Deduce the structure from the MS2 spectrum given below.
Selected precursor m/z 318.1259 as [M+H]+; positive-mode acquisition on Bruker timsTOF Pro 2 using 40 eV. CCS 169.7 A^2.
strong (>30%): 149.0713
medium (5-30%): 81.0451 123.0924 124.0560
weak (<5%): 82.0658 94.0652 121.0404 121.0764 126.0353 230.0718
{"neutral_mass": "317.1176", "formula": "C16H16FN3O3", "smiles": "c1(CC(=O)O)ccc(NC(=O)c2cnn3c2CCCC3)cc1F"}
